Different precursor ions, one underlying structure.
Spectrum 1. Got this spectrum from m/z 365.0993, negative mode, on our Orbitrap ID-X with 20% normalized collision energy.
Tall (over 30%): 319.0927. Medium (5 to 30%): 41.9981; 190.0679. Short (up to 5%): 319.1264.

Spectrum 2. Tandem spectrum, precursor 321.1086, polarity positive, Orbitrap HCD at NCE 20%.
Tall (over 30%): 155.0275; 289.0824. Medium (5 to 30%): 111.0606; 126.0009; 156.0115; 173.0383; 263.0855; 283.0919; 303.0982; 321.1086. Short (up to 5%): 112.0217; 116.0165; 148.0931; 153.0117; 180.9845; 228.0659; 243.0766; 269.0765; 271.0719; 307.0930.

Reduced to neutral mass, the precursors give 320.1011 from 365.0993 as [M+HCOO]-; 320.1013 from 321.1086 as [M+H]+.
formula: C13H18F2N2O3S
fragments: from the [M+HCOO]- precursor, 319.0927 C13H17F2N2O3S-; 41.9981 CNO-
smiles: COCc1ncc(C(=O)NCC2(O)CCC(F)(F)CC2)s1
